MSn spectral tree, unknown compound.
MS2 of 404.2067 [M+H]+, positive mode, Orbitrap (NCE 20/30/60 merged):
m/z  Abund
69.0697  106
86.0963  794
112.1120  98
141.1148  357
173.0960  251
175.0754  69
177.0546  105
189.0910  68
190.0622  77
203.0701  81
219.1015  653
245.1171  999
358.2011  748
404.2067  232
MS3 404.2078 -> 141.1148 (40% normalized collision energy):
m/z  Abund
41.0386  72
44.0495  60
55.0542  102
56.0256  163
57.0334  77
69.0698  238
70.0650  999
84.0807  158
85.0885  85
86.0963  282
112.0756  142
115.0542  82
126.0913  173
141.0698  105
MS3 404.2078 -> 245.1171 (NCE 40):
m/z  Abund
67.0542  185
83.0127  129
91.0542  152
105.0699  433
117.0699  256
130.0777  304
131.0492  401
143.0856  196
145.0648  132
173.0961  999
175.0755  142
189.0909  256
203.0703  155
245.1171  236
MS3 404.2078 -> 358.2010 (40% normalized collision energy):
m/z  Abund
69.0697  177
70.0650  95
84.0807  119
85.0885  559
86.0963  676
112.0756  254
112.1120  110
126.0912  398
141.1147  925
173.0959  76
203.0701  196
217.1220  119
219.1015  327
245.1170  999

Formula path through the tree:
C22H30NO6+ -(C14H15O5)-> C8H15NO+
C22H30NO6+ -(C7H13NO3)-> C15H17O3+
C22H30NO6+ -(CH2O2)-> C21H28NO4+
Which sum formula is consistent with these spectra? C22H29NO6. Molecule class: Organic acids and derivatives > Carboxylic acids and derivatives. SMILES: CCCc1cc(=O)oc2c(C)c(OC(C)C(=O)NC(C(=O)O)C(C)CC)ccc12. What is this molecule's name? EiM07-16925.
